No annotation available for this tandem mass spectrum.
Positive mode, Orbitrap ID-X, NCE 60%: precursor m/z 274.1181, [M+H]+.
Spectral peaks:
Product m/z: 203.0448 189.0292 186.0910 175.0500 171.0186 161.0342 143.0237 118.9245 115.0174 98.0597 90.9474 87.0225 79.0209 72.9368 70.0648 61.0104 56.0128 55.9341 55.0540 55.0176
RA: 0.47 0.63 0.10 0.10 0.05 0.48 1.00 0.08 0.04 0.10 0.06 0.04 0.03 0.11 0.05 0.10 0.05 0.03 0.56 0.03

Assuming [M+H]+, what neutral mass results? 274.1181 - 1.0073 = 273.1108 Da.
Only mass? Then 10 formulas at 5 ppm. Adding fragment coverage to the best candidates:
C12H17F2N3S -1.1 ppm, 45%
C14H15N3O3 -1.9 ppm, 90%
C6H17ClFN7O2 -2.9 ppm, 48%
Fragment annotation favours C14H15N3O3, with a -1.9 ppm error and RDBE of 9.
Peak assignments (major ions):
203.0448 C10H7N2O3+, loss of pyrrolidine (C4H9N)
189.0292 C9H5N2O3+, loss of C5H11N
175.0500 C9H7N2O2+, loss of C5H9NO
161.0342 C8H5N2O2+, loss of C6H11NO
143.0237 C8H3N2O+, loss of C6H13NO2
98.0597 C5H8NO+, loss of C9H8N2O2
55.0540 C4H7+, loss of C10H9N3O3
For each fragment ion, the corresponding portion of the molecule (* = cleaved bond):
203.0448 *C(=O)c1ccc2[nH]nc(C(=O)OC)c2c1
189.0292 *OC(=O)c1n[nH]c2ccc(C(*)=O)cc12
175.0500 *c1ccc2[nH]nc(C(=O)OC)c2c1
161.0342 *OC(=O)c1n[nH]c2ccc(*)cc12
The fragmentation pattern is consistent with COC(=O)c1n[nH]c2ccc(C(=O)N3CCCC3)cc12, formula C14H15N3O3.
